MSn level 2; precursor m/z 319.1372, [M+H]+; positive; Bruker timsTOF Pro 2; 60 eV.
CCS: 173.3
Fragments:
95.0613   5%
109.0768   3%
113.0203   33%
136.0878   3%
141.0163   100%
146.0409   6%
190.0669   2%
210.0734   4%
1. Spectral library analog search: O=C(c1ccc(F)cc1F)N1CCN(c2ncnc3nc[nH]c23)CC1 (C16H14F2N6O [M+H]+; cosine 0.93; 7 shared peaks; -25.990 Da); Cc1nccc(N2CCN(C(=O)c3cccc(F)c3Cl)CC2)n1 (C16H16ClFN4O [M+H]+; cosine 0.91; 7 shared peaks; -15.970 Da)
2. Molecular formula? C16H16F2N4O
3. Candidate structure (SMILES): Cc1nccc(N2CCN(C(=O)c3cccc(F)c3F)CC2)n1
4. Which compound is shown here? 4-[4-(2,3-difluorobenzoyl)piperazin-1-yl]-2-methylpyrimidine
